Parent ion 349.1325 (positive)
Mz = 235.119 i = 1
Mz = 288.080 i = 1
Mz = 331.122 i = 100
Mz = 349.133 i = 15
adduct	[M+H]+
candidate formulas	C14H22F2N4S2 (-0.5 ppm), C19H16F4N2 (+0.8 ppm), C16H20N4O3S (-1.1 ppm), C15H28Cl2F2S (-1.3 ppm); 41 CHNOPSFCl formulas within 5 ppm
formula	C16H20N4O3S
precursor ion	C16H21N4O3S+
neutral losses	H2O (water) to 331.122
groups	amide, alcohol, tertiary amine, piperazine, thiophene
smiles	N1(CC(O)c2cccs2)CCN(C(=O)c2ccc(=O)n(C)n2)CC1
instrument	Orbitrap ID-X
collision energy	15% (normalized)
